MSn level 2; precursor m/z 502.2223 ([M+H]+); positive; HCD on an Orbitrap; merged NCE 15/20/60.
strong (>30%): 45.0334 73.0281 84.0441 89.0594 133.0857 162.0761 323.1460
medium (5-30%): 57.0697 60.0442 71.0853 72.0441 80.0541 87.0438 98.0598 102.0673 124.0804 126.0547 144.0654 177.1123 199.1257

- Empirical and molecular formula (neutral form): C18H35N3O13
- 2D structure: NC1C(OC2C(CO)OC(OC3C(CO)OC(O)C(N)C3O)C(N)C2O)OC(CO)C(O)C1O
- Compound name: D-Glucosaminide
- Found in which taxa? Mycosphaerella pinodes
